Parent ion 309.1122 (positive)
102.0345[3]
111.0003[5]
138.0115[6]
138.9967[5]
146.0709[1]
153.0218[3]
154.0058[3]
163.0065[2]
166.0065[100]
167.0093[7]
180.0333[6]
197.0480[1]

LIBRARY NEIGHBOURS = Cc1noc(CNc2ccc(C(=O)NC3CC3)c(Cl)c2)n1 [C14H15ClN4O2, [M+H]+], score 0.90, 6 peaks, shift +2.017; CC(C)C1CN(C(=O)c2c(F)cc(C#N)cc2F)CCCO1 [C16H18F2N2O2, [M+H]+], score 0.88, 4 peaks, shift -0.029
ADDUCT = [M+H]+
CANDIDATE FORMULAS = C19H16O4 (+0.2 ppm), C14H17ClN4O2 (+3.0 ppm), C9H14F6N4O (-7.3 ppm), C10H21N4O3PS (-7.4 ppm); 52 CHNOPSFCl formulas within 10 ppm
FORMULA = C14H17ClN4O2
RDBE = 8
SMILES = N(Cc1noc(C(C)C)n1)c1cc(Cl)ccc1C(=O)NC
INSTRUMENT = Bruker timsTOF Pro 2
COLLISION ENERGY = 40 eV
CCS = 170.2
